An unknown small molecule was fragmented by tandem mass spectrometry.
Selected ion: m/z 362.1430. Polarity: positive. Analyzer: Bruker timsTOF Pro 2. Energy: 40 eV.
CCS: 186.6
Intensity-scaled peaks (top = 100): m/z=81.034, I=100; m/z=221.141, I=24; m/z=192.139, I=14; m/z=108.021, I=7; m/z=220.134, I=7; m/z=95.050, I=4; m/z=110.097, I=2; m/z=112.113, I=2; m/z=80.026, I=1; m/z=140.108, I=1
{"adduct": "[M+H]+", "formula": "C19H23NO4S", "smiles": "O=C(c1ccc(CS(=O)(=O)c2ccccc2)o1)N1CCCCCCC1"}
